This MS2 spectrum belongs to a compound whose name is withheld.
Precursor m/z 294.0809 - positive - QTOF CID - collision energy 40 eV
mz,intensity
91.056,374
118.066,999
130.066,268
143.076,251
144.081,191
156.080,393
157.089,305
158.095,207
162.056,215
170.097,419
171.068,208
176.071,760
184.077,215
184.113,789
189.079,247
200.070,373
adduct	[M+H-CH3OH]+
formula	C15H19NO5S
smiles	COC1(CS(=O)(=O)N2CCc3cc(C(=O)O)ccc32)CCC1
